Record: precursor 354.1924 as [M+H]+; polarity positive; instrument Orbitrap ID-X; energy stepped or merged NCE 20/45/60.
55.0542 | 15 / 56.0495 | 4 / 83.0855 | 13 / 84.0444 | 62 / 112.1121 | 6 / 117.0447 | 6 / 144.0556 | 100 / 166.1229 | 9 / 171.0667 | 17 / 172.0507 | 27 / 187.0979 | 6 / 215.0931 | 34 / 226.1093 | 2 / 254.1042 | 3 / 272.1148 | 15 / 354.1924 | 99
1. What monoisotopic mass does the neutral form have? 353.1852
2. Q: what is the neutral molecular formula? C19H23N5O2
3. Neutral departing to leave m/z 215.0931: C8H13NO
4. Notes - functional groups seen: amide; lactam; pyridine; imidazole
5. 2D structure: O=C(NC1CCN(C2CCCCC2)C1=O)c1ccnc(-c2ncc[nH]2)c1
